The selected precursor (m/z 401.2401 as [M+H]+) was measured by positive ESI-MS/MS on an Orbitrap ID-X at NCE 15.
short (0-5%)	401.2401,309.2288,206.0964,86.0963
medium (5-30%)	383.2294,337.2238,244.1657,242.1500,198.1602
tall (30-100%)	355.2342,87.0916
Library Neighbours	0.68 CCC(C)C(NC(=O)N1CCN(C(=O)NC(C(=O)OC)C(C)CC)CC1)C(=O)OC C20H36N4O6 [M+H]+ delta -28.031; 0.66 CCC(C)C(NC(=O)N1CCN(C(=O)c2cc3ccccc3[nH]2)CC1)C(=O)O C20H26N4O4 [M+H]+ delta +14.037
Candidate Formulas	C18H32N4O6 (+1.6 ppm), C20H37N2O2PS (+3.7 ppm), C23H35ClF2O (-4.1 ppm); 33 CHNOPSFCl formulas within 5 ppm
Formula	C18H32N4O6
Fragments	383.2294 C18H31N4O5+; 355.2342 C17H31N4O4+; 87.0916 C4H11N2+
Neutral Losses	H2O (water) to 383.2294; CH2O2 (formic acid (or H2O + CO)) to 355.2342
Smiles	CCC(C)C(NC(=O)N1CCN(C(=O)NC(C(=O)O)C(C)CC)CC1)C(=O)O
